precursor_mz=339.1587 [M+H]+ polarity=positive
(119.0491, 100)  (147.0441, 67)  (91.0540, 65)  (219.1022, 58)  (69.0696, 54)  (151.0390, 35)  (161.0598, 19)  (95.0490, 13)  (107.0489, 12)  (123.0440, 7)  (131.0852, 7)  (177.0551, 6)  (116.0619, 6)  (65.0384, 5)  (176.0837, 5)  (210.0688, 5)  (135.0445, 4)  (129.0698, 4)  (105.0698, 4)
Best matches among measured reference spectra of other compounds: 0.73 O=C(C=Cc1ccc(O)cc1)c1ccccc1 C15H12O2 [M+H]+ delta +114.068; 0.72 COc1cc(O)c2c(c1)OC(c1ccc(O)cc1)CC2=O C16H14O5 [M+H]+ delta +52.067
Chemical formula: C21H22O4
Assigned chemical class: Phenylpropanoids and polyketides > Flavonoids > Flavans
Structure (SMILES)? COc1cc2c(cc1CC=C(C)C)C(=O)CC(c1ccc(O)cc1)O2
What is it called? Bavachinin
Genus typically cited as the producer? Cullen
Instrument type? Orbitrap ID-X
Collision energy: 60% (normalized)
